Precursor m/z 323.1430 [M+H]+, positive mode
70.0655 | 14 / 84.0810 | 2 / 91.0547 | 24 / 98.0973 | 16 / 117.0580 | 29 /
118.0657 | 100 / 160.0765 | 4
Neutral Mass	322.1351
Formula	C16H22N2O3S
Fragments	118.0657 C8H8N+; 117.0580 C8H7N+; 91.0547 C7H7+
Rdbe	7
Smiles	C1CCCN(S(=O)(=O)c2ccc3c(c2)N(C(C)=O)CC3)CC1
Instrument	Bruker timsTOF Pro 2
Collision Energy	60 eV
Ccs	172.6
